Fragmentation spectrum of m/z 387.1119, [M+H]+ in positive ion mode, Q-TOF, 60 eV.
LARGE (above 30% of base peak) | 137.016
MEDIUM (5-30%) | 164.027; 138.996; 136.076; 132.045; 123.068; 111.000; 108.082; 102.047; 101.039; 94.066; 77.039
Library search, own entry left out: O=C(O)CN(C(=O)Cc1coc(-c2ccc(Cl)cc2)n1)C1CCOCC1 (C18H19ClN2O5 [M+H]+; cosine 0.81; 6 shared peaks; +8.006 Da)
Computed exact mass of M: 386.1033
Possible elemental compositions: C17H22O8S (+2.8 ppm), C10H23Cl2F3N6S (+3.2 ppm), C19H19F4O2P (-3.3 ppm), C20H19ClN2O4 (+3.3 ppm), C25H19ClO2 (-7.1 ppm); 164 CHNOPSFCl formulas within 10 ppm
Identify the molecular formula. C20H19ClN2O4
Report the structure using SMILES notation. Cc1ccc(C2CN(C(=O)Cc3coc(-c4ccc(Cl)cc4)n3)CCO2)o1
